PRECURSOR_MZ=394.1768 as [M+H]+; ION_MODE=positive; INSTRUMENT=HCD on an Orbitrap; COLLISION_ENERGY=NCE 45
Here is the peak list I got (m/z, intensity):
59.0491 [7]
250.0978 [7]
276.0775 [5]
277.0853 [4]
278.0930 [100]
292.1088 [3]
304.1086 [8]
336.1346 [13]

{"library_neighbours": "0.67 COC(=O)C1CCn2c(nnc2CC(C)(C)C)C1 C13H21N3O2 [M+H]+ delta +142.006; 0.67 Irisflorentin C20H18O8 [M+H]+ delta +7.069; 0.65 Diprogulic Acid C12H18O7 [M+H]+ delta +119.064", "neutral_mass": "393.1689", "formula": "C22H23N3O4", "precursor_ion": "C22H24N3O4+", "fragments": "336.1346 C19H18N3O3+, 304.1086 C18H14N3O2+, 278.0930 C16H12N3O2+, 276.0775 C16H10N3O2+, 250.0978 C15H12N3O+, 59.0491 C3H7O+", "smiles": "C#Cc1cccc(Nc2ncnc3cc(OCCOC)c(OCCOC)cc23)c1", "name": "Erlotinib"}
